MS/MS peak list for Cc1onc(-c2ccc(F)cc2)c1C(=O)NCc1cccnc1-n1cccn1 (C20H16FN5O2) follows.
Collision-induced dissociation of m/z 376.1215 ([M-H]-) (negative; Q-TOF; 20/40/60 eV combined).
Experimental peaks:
# +++ [30-100%]
376.1224 [C20H15FN5O2-], 199.0621 [C10H7N4O-], 176.0515 [C10H7FNO-], 82.0303 [C4H4NO-]
# ++ [5-30%]
231.0575 [C12H8FN2O2-], 134.0411 [C8H5FN-], 133.0332 [C8H4FN-], 117.0455 [C7H5N2-]
